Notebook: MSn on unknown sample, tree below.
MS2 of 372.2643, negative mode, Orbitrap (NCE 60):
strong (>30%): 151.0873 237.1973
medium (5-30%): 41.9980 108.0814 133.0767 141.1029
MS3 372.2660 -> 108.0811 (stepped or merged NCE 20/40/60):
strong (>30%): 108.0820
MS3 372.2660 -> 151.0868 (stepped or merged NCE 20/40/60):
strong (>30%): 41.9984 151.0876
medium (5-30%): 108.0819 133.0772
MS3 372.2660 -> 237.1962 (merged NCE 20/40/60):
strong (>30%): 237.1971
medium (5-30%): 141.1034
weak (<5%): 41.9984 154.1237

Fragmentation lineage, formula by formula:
C22H34N3O2- -(C15H24N2O2)-> C7H10N-
C22H34N3O2- -(C14H23NO)-> C8H11N2O-
C22H34N3O2- -(C8H9NO)-> C14H25N2O-
Note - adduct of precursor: [M-H]-. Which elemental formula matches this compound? C22H35N3O2. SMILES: Cc1[nH]c(C(=O)N2CCC(CC(=O)NC3CCCCCC3)CC2)c(C)c1C.
